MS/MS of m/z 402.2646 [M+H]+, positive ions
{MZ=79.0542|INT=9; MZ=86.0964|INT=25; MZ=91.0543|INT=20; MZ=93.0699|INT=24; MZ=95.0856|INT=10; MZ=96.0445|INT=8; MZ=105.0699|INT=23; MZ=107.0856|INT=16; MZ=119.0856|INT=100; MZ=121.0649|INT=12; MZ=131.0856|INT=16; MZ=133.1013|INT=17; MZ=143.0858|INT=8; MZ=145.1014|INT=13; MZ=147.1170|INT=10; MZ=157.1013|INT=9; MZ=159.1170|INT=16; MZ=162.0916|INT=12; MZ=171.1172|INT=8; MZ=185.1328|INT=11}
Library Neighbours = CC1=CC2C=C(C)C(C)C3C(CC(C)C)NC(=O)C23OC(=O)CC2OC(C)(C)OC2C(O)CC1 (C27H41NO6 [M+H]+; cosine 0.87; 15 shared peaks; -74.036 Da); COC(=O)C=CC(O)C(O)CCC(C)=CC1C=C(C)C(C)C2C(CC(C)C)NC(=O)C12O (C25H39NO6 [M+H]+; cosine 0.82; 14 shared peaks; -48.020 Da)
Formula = C24H35NO4
Fragments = 147.1170 C11H15+; 107.0856 C8H11+; 96.0445 C5H6NO+; 86.0964 C5H12N+; 79.0542 C6H7+
Class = Isoindoles and derivatives / Isoindolines
Smiles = CC1=CC2C=C(C)C(C)C3C(CC(C)C)NC(=O)C23OC(=O)C=CCC(O)CC1
Instrument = Orbitrap ID-X
Collision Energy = NCE 60%
